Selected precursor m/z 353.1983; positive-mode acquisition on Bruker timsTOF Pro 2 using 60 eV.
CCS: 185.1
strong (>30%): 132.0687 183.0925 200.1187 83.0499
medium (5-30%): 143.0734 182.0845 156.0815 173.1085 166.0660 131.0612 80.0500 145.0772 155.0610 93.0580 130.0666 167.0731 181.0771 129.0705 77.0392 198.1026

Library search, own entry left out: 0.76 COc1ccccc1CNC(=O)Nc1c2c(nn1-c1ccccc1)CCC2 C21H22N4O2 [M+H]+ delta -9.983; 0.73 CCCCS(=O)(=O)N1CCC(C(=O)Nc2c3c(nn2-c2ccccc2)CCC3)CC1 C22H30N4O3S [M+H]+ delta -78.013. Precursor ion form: [M+H]+. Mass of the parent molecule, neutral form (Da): 352.1899. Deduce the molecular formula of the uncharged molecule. C20H24N4O2. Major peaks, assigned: 200.1187 C12H14N3+, 183.0925 C12H11N2+, 83.0499 C5H7O+. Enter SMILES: CC1CC1C(=O)NCCC(=O)Nc1c2c(nn1-c1ccccc1)CCC2.
